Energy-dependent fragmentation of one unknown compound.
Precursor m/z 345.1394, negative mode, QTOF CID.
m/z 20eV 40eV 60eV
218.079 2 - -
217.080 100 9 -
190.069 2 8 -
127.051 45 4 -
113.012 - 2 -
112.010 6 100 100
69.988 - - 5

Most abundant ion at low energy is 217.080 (C12H13N2S-); at high energy it is 112.010 (C4H4N2S-).
Adduct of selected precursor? [M-H]-. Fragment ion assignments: 217.080 C12H13N2S-, 127.051 C5H7N2O2-, 112.010 C4H4N2S-. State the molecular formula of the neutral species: C17H22N4O2S. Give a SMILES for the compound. c1ccc(Cc2sc(NC(=O)NCCNC(C)=O)nc2C)cc1C.
